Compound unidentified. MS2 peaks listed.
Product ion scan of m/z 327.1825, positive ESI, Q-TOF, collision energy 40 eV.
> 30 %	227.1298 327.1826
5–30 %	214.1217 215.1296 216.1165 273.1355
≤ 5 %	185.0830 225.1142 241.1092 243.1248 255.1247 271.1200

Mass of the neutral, [M+H]+ basis: 327.1825 - 1.0073 = 326.1752 Da
For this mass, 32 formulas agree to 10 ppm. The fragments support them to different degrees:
C9H24FN8O2P +2.6 ppm, 93%
C18H22N4O2 +2.9 ppm, 97%
C14H27FO7 +3.5 ppm, 89%
C10H26N6O4S +4.9 ppm, 94%
Rather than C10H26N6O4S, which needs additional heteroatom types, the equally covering C18H22N4O2 is selected (+2.9 ppm, RDBE 10).
The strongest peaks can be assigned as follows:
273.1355 C14H17N4O2+, loss of C4H6
271.1200 C14H15N4O2+, loss of C4H8
255.1247 C14H15N4O+, loss of C4H8O
227.1298 C13H15N4+, loss of C5H8O2
225.1142 C13H13N4+, loss of C5H10O2
215.1296 C12H15N4+, loss of C6H8O2
185.0830 C10H9N4+, loss of C8H14O2
Confirmed: O=C(COCC1CC1)Nc1ccc(-c2nnc3n2CCCC3)cc1 (C18H22N4O2).
